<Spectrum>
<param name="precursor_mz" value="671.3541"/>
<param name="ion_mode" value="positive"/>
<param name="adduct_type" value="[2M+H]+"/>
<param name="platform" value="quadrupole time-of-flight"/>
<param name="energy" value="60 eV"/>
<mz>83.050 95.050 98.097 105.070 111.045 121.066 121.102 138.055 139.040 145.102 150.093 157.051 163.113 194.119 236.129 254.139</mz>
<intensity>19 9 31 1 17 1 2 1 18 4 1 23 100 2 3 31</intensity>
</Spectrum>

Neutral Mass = 335.1733
Formula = C18H25NO5
Precursor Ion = C36H51N2O10+
Fragments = 254.139 C13H20NO4+, 163.113 C11H15O+, 157.051 C7H9O4+, 139.040 C7H7O3+, 111.045 C6H7O2+, 98.097 C6H12N+, 95.050 C6H7O+, 83.050 C5H7O+
Smiles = Cc1ccc(C2CC(C)CCN2C(=O)C2=CC(O)C(O)C(O)C2)o1
